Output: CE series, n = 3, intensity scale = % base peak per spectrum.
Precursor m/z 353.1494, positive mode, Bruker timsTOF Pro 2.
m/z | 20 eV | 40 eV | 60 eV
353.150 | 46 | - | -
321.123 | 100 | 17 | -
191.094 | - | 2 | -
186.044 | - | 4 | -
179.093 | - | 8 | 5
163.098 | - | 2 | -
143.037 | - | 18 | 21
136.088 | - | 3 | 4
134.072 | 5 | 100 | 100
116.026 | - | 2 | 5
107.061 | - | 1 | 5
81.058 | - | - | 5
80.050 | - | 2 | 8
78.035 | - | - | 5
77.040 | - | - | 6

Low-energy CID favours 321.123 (C14H18ClN6O+), whereas high-energy CID favours 134.072 (C7H8N3+).
Determine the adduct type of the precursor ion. [M+H]+. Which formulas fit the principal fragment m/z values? 321.123 C14H18ClN6O+; 143.037 C6H8ClN2+; 134.072 C7H8N3+. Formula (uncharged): C15H21ClN6O2. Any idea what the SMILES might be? COCc1nc2n(n1)CC(NC(=O)Cn1nc(C)c(Cl)c1C)CC2.
